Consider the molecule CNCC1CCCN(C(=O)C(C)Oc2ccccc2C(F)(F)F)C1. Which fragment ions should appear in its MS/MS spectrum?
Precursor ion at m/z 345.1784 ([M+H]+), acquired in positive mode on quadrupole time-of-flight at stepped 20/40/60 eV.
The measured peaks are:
82.066; 2%
84.081; 2%
96.081; 3%
97.089; 2%
98.097; 5%
110.097; 4%
112.113; 3%
126.092; 3%
141.116; 4%
143.031; 11%
147.045; 3%
186.093; 3%
189.053; 7%
206.098; 5%
234.130; 4%
262.124; 4%
285.160; 7%
305.167; 9%
314.136; 3%
345.179; 100%
Ion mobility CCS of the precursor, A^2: 172.2
